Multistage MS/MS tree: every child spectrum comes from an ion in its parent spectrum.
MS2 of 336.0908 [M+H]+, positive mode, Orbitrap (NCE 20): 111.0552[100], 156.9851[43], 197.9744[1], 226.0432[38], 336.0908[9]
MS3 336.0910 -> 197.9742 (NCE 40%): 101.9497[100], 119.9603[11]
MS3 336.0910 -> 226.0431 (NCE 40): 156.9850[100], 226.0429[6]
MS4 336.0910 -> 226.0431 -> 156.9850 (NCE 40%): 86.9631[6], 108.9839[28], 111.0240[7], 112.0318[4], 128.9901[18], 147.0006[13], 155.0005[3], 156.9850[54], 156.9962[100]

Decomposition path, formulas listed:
C16H16ClFN3O2+ -(C5H6N2O)-> C11H10ClFNO+ -(C4H7N)-> C7H3ClFO+
Q: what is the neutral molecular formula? C16H15ClFN3O2
Tentative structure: Cc1nccc(OC2CCN(C(=O)c3c(F)cccc3Cl)C2)n1
Exam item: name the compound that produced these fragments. 4-{[1-(2-chloro-6-fluorobenzoyl)pyrrolidin-3-yl]oxy}-2-methylpyrimidine
